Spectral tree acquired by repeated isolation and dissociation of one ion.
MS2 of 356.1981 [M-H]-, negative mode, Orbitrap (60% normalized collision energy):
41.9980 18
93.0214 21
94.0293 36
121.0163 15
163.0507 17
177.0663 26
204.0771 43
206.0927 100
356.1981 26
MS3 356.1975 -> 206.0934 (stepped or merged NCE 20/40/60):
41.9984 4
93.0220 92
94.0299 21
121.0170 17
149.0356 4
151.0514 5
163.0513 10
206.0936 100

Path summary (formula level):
C20H26N3O3- -(C10H14O)-> C10H12N3O2-
State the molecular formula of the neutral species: C20H27N3O3
Structure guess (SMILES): O=C(c1ccc(=O)[nH]c1)N1CCN(C(=O)C2CC2C2CCCCC2)CC1
